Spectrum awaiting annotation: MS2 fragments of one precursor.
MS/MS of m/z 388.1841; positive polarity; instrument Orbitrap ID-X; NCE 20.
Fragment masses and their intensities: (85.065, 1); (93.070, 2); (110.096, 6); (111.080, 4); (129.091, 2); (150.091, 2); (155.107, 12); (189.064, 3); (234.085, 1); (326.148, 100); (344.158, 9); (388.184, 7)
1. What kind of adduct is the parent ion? [M+H]+
2. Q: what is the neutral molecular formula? C18H24F3N3O3
3. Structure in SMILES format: CC1(C2CCCN(C(=O)Cn3nc(C(F)(F)F)c4c3CCC4)C2)OCCO1
